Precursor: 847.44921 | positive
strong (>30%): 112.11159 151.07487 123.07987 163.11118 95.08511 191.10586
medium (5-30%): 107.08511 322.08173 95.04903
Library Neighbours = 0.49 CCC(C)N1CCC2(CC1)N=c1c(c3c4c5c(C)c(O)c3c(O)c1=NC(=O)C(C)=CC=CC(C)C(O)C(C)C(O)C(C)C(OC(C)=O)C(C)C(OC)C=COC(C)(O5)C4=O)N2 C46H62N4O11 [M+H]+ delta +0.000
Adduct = [M+H]+
Formula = C46H62N4O11
Precursor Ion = C46H63N4O11+
Fragments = 112.11159 C7H14N+; 107.08511 C8H11+; 95.08511 C7H11+
Groups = ester; lactam; ketone; phenol; alcohol; methoxy; tertiary amine
Smiles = C12=C3NC(=O)C(C)=CC=CC(C)C(O)C(C)C(O)C(C)C(OC(C)=O)C(C)C(OC)C=COC4(C)Oc5c(C)c(O)c(c(c5C4=O)C1=NC1(CCN(CC(C)C)CC1)N2)C3=O
Name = Rifabutin
Instrument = Orbitrap ID-X
Collision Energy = NCE 30
